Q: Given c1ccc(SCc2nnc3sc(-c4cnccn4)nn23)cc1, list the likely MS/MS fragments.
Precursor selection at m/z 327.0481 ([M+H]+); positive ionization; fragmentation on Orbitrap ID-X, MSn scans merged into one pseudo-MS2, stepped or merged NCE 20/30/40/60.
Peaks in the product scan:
strong (>30%): 83.990 217.029 327.048
medium (5-30%): 56.979 123.001 218.037
weak (<5%): 57.987 106.040
